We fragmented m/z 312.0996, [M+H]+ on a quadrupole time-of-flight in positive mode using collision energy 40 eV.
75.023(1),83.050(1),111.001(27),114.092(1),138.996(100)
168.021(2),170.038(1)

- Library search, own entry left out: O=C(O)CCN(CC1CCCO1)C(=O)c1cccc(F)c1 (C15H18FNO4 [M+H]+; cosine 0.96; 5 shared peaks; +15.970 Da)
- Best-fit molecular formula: C15H18ClNO4
- Major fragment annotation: 138.996 C7H4ClO+; 111.001 C6H4Cl+
- Unsaturation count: 7
- SMILES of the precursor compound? O=C(O)CCN(C(=O)c1cccc(Cl)c1)C1CCOCC1
